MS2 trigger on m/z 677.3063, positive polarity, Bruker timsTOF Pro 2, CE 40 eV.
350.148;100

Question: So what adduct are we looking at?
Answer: [2M+Na]+
Question: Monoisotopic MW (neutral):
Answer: 327.1583
Question: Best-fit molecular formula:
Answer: C18H21N3O3
Question: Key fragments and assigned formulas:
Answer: 350.148 C18H21N3NaO3+
